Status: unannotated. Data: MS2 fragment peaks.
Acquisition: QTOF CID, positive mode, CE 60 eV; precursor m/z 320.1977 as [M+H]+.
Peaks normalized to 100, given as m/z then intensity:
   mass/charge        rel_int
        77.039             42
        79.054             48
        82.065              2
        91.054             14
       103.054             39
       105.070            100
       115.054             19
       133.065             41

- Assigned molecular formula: C17H25N3O3
- Identify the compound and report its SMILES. CCc1ccccc1C(=O)N1CCOC(CN(C)CC(N)=O)C1
